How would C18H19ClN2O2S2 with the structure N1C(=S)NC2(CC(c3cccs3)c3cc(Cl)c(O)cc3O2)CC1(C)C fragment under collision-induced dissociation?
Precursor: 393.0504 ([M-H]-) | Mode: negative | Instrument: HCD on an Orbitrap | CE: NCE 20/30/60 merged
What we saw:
tall, >30%: 142.9893
medium, 5-30%: 57.9750, 249.0506, 107.0129
short, <5%: 393.0482, 155.0636, 44.9976, 236.9765, 75.0014, 69.0338
